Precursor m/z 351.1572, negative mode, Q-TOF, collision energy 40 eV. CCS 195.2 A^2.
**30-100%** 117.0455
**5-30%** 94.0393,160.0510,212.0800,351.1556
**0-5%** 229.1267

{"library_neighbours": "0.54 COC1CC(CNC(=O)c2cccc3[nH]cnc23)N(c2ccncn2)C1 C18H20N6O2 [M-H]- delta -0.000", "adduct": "[M-H]-", "formula": "C18H20N6O2", "precursor_ion": "C18H19N6O2-", "fragments": "160.0510 C8H6N3O-; 117.0455 C7H5N2-; 94.0393 C4H4N3-", "smiles": "COC1CC(CNC(=O)c2ccc3cc[nH]c3n2)N(c2ccncn2)C1", "name": "N-{[(2R,4R)-4-methoxy-1-(pyrimidin-4-yl)pyrrolidin-2-yl]methyl}-1H-pyrrolo[2,3-b]pyridine-6-carboxamide"}
